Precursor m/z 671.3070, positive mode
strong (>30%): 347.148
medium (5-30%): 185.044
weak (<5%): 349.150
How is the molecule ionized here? [2M+Na]+. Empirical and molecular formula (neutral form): C18H20N4O2. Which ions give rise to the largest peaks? 347.148 C18H20N4NaO2+; 185.044 C7H6N4NaO+. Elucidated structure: COc1ccccc1CC(C)(C)NC(=O)c1cn2cccnc2n1. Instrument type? Bruker timsTOF Pro 2. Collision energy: 60 eV. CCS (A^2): 270.4.
